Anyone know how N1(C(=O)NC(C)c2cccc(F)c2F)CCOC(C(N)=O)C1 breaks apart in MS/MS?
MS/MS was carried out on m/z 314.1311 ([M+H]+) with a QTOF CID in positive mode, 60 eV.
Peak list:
- 86.061;100 = C4H8NO+
- 101.039;48 = C8H5+
- 141.052;21 = C8H7F2+
- 121.045;14 = C8H6F+
- 91.054;9 = C7H7+
- 115.036;9 = C6H5F2+
- 75.024;8
- 139.036;4 = C8H5F2+
- 95.030;4 = C6H4F+
- 129.045;4
- 102.055;3 = C4H8NO2+
- 119.029;2 = C8H4F+
